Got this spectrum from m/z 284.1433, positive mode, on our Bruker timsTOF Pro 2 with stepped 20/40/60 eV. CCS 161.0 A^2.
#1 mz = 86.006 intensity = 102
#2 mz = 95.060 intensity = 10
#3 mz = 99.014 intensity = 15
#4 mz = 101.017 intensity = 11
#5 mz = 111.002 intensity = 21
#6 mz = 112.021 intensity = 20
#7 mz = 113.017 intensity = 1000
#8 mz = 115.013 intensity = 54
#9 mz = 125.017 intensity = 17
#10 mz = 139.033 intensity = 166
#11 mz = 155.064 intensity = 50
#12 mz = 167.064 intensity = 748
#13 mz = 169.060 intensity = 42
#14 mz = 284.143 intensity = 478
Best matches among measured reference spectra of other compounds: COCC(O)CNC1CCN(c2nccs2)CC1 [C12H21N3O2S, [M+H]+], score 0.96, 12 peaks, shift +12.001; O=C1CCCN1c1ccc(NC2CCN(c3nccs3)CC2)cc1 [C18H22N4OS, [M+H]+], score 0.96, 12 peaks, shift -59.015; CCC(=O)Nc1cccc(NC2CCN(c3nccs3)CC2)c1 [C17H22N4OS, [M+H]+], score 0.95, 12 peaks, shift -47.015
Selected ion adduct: [M+H]+
Q: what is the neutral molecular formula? C13H21N3O2S
Determine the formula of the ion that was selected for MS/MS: C13H22N3O2S+
MS2 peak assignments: 167.064 C8H11N2S+; 155.064 C7H11N2S+; 139.033 C6H7N2S+; 113.017 C4H5N2S+; 86.006 C3H4NS+
Structure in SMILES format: OCC1(NC2CCN(c3nccs3)CC2)CCOC1
